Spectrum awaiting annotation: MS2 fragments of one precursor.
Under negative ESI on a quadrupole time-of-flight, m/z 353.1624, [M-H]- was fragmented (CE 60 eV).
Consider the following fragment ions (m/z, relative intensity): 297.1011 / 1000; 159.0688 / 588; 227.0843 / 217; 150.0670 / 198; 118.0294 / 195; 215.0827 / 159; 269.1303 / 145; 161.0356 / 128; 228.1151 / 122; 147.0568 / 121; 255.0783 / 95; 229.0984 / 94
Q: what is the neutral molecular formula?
C19H22N4O3
Give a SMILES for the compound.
Cc1noc(C2CCN(C(=O)c3ccc(NC(=O)C4CC4)cc3)CC2)n1
